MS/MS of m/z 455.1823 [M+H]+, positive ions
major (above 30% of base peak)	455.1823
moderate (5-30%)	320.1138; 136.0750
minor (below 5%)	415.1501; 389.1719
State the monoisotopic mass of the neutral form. 454.1753. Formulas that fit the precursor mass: C25H22N6O3 (-0.7 ppm), C13H25F2N10O4P (-3.5 ppm), C24H26F4O4 (-3.7 ppm); 121 CHNOPSFCl formulas within 5 ppm. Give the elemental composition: C25H22N6O3. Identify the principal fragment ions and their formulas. 415.1501 C22H19N6O3+; 320.1138 C17H14N5O2+; 136.0750 C8H10NO+. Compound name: Tirabrutinib. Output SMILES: CC#CC(=O)N1CCC(n2c(=O)n(-c3ccc(Oc4ccccc4)cc3)c3c(N)ncnc32)C1. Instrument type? Orbitrap ID-X. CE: 20% (normalized).
